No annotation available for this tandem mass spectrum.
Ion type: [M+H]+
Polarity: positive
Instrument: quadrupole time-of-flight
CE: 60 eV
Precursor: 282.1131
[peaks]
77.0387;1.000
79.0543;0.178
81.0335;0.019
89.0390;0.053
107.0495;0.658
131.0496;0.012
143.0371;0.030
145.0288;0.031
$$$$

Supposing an [M+H]+ ion, M works out to 282.1131 - 1.0073 = 281.1058 Da.
Mass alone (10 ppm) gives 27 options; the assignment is C17H15NO3, error +2.2 ppm, RDBE 11.
Here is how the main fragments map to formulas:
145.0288 C9H5O2+, loss of C8H11NO
107.0495 C7H7O+, loss of C10H9NO2
89.0390 C7H5+, loss of C10H11NO3
79.0543 C6H7+, loss of C11H9NO3
77.0387 C6H5+, loss of C11H11NO3; phenyl
Q: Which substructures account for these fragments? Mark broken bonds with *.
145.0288 *C(=O)c1cc2ccccc2o1
107.0495 *Cc1cccc(O)c1
89.0390 *Cc1cccc(*)c1
79.0543 *c1cccc(*)c1
With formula C17H15NO3, the structure that explains the spectrum is CN(Cc1cccc(O)c1)C(=O)c1cc2ccccc2o1.
